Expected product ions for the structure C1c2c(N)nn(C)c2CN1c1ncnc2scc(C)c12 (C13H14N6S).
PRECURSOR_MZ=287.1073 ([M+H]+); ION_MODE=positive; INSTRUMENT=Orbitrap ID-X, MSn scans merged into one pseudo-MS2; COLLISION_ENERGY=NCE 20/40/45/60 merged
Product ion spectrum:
287.1076:100 166.0433:70 149.0167:12 122.0711:59 122.0058:8 112.0868:8 95.0603:22 54.0338:12
